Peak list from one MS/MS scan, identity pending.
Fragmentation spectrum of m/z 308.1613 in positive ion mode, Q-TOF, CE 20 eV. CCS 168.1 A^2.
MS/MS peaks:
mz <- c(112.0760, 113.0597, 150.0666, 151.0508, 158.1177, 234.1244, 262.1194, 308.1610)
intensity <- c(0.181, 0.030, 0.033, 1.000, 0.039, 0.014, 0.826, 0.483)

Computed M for [M+H]+: 308.1613 - 1.0073 = 307.1540
Neutral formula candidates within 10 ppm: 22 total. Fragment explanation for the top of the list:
C12H22FN3O5 -1.1 ppm, 51%
C15H21N3O4 +2.7 ppm, 100%
C13H26NO5P -2.7 ppm, 51%
C10H22ClN7O2 +5.4 ppm, 51%
C9H22N7O3P +6.0 ppm, 51%
Best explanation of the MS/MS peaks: C15H21N3O4 (+2.7 ppm, RDBE 7).
Identify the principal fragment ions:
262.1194 C13H16N3O3+, loss of ethanol (C2H6O)
158.1177 C8H16NO2+, loss of C7H6N2O2
151.0508 C7H7N2O2+, loss of C8H15NO2
150.0666 C7H8N3O+, loss of C8H14O3
112.0760 C6H10NO+, loss of C9H12N2O3
The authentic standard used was ethyl 1-(5,6-dimethyl-3-oxo-2,3-dihydropyridazine-4-carbonyl)piperidine-3-carboxylate, C15H21N3O4, SMILES CCOC(=O)C1CCCN(C(=O)c2c(C)c(C)n[nH]c2=O)C1.
